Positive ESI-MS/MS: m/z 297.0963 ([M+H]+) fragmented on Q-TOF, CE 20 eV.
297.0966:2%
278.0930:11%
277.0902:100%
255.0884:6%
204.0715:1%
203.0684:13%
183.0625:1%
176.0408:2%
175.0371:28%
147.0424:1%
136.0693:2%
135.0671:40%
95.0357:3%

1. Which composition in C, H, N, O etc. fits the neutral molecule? C13H11F3N4O
2. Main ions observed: 277.0902 C13H11F2N4O+, 175.0371 C8H6F3O+, 135.0671 C6H7N4+
3. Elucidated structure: N#Cc1ncn(CCCOc2cccc(C(F)(F)F)c2)n1
